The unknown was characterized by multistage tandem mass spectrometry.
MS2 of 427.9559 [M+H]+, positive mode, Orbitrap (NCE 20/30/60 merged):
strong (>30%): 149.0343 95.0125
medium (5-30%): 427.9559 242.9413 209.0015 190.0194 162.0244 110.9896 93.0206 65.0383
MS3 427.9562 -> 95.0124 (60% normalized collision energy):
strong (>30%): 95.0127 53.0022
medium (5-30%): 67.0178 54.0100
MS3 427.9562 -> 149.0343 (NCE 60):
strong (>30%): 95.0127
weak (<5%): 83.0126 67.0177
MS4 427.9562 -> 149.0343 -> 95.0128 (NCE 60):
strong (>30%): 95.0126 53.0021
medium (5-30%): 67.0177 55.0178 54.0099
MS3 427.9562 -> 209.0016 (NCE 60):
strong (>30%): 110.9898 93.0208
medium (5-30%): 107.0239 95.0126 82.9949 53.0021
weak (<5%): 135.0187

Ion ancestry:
C14H11IN3O3S+ -(C6H6IN)-> C8H5N2O3S+
1. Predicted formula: C14H10IN3O3S
2. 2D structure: O=C(CSc1nnc(-c2ccco2)o1)Nc1ccc(I)cc1
